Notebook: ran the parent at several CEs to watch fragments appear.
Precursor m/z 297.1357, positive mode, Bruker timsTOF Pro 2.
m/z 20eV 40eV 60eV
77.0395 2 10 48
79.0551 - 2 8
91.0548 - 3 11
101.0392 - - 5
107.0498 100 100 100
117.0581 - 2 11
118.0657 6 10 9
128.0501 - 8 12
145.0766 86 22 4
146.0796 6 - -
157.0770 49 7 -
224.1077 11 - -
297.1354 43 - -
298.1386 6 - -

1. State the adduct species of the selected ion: [M+H]+
2. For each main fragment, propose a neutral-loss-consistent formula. 107.0498 C7H7O+, 91.0548 C7H7+, 77.0395 C6H5+
3. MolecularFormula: C16H16N4O2
4. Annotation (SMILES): OCc1cn(-c2ccc(NCc3ccc(O)cc3)cc2)nn1
